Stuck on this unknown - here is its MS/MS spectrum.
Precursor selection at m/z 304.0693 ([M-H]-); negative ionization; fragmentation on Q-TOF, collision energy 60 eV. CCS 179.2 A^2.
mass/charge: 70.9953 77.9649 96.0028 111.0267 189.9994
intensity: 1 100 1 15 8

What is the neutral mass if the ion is [M-H]-? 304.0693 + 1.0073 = 305.0766 Da.
Candidates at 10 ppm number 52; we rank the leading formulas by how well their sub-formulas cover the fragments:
C10H13F2N5O2S +2.5 ppm, 100%
C12H19NO4S2 +3.4 ppm, 100%
C9H17F2NO6S +6.9 ppm, 100%
Result: C12H19NO4S2 (+3.4 ppm, RDBE 4). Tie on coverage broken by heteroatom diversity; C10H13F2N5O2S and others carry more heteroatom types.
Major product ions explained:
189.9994 C6H8NO2S2-, loss of C6H10O2
111.0267 C6H7S-, loss of C6H11NO4S
77.9649 NO2S-, loss of C12H18O2S
Annotation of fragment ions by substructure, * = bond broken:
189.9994 *NS(=O)(=O)c1cc(C)c(C)s1
111.0267 *c1cc(C)c(C)s1
77.9649 *NS(*)(=O)=O
The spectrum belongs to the C12H19NO4S2 compound O=S(=O)(NCC(C(=O)O)C(C)C)c1cc(C)c(C)s1.
